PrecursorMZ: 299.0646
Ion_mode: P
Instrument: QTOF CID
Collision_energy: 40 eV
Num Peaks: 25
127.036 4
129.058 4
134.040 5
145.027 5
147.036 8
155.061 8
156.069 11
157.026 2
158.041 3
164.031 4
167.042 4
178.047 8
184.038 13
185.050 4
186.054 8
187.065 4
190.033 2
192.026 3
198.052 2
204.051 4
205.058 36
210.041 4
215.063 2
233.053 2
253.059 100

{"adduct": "[M+H]+", "neutral_mass": "298.0565", "precursor_ion": "C13H10F3N2O3+", "fragments": "253.059 C12H8F3N2O+; 210.041 C10H5F3N2+; 145.027 C7H4F3+; 127.036 C7H5F2+", "neutral_losses": "CH2O2 (formic acid (or H2O + CO)) to 253.059", "formula": "C13H9F3N2O3", "rdbe": "9", "smiles": "Cc1cc(=O)c(C(=O)O)nn1-c1ccccc1C(F)(F)F", "name": "6-methyl-4-oxo-1-[2-(trifluoromethyl)phenyl]-1,4-dihydropyridazine-3-carboxylic acid"}
